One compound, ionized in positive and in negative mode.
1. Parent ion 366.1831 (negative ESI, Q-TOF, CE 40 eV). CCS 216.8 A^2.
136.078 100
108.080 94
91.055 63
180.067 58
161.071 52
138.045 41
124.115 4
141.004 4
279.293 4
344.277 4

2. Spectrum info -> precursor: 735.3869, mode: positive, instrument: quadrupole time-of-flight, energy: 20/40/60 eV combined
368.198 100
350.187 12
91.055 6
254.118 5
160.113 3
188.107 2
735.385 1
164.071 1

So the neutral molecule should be 367.1904 from 366.1831 as [M-H]-, 367.1898 from 735.3869 as [2M+H]+.
FORMULA	C21H25N3O3
FRAGMENTS	from the [M-H]- precursor, 138.045 C6H6N2O2-, 136.078 C8H10NO-, 91.055 C7H7-
NAME	N-(1-benzyl-2-oxopiperidin-3-yl)-2-hydroxy-6-(propan-2-yl)pyridine-4-carboxamide
SMILES	CC(C)c1cc(C(=O)NC2CCCN(Cc3ccccc3)C2=O)cc(O)n1
